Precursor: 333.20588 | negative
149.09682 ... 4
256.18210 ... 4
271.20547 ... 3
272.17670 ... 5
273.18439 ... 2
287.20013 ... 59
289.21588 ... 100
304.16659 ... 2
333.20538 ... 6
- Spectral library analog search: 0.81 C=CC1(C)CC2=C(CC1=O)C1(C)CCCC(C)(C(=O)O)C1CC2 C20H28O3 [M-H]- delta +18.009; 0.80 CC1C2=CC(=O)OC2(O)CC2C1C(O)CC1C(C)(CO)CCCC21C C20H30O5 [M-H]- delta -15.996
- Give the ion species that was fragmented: [M-H]-
- Provide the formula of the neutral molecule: C20H30O4
- Write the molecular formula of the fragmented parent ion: C20H29O4-
- Name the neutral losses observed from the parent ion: CO2 (carbon dioxide) to 289.21588, CH2O2 (formic acid (or H2O + CO)) to 287.20013
- Identify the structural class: Organoheterocyclic compounds / Naphthofurans
- SMILES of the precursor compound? C12CC3(O)OC(=O)C=C3C(C)C1CCC1C(C)(C)CCC(O)C21C
- Chemical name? 1,10a-dihydroxy-4,4,7,11b-tetramethyl-1,2,3,4a,5,6,6a,7,11,11a-decahydronaphtho[2,1-f][1]benzofuran-9-one
- Instrument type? Orbitrap ID-X
- Which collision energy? 45% (normalized)
